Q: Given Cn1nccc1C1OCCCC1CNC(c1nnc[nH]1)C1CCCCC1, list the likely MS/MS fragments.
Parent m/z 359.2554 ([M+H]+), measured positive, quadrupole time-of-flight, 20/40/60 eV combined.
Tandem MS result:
strong (>30%): 290.2231 [C17H28N3O+] 359.2559 [C19H31N6O+] 165.1027 [C9H13N2O+] 164.1187 [C9H14N3+] 95.0859 [C7H11+] 167.1183 [C9H15N2O+] 193.1451 [C10H17N4+]
medium (5-30%): 181.1339 [C10H17N2O+] 124.1125 [C8H14N+] 95.0606 [C5H7N2+] 137.0714 [C7H9N2O+] 179.1179 [C10H15N2O+] 126.1281 [C8H16N+] 122.0738 85.0651 [C5H9O+] 96.0575 [C4H6N3+] 111.0667 [C4H7N4+] 81.0703 [C6H9+] 121.0764 [C7H9N2+] 108.0559 [C5H6N3+]
CCS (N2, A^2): 185.8
